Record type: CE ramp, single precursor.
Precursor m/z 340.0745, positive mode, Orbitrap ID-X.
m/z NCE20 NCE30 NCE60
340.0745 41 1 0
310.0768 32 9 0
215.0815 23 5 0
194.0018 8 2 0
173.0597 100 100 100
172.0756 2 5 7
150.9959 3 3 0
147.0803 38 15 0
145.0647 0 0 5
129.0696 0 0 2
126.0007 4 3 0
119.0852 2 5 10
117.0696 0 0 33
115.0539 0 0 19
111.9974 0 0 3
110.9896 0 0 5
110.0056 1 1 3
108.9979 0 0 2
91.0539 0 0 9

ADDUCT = [M+H]+
FORMULA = C17H13N3O3S
SMILES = Cc1ccc2c(C)c(C(=O)Nc3nonc3-c3cccs3)oc2c1
NAME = 3,6-dimethyl-N-[4-(2-thienyl)-1,2,5-oxadiazol-3-yl]-1-benzofuran-2-carboxamide
